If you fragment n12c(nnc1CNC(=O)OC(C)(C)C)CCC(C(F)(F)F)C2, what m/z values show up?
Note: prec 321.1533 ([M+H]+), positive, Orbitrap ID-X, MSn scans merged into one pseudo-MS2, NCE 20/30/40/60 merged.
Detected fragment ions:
m/e          Int.         annotation
51.004       23           CHF2+
53.039       79           C4H5+
55.029       80
77.020       39           C3H3F2+
80.049       29
82.040       32           C3H4N3+
83.029       92           C5H4F+
103.035      189          C5H5F2+
105.045      32           C6H5N2+
108.044      113
132.056      34           C7H6N3+
152.062      44           C7H7FN3+
172.068      32           C7H8F2N3+
192.074      484          C7H9F3N3+
204.074      716          C8H9F3N3+
221.101      415          C8H12F3N4+
247.080      63           C9H10F3N4O+
265.091      1000         C9H12F3N4O2+
321.153      49           C13H20F3N4O2+
